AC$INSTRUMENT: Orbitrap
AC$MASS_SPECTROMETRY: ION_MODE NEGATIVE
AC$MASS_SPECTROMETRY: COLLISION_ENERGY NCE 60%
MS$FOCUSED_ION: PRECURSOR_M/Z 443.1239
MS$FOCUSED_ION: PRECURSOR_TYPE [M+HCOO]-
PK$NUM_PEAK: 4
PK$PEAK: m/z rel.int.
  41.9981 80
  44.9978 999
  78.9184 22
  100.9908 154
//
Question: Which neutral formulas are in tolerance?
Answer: C19H19ClN6O2 (-0.3 ppm), C19H27ClN2OS2 (+0.9 ppm), C24H18N2O4 (-2.4 ppm), C22H17F3N2O2 (+3.7 ppm), C18H24Cl2N4O2 (-4.9 ppm); 83 CHNOPSFCl formulas within 5 ppm
Question: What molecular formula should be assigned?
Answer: C19H19ClN6O2
Question: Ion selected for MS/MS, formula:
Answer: C20H20ClN6O4-
Question: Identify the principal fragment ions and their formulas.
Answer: 100.9908 C3H2ClN2-, 41.9981 CNO-
Question: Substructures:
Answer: amide, benzene ring, pyrazole, aryl chloride
Question: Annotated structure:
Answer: Cn1ncc2c1CCN(C(=O)c1ccc(Cn3cc(Cl)cn3)cc1)C2C(N)=O
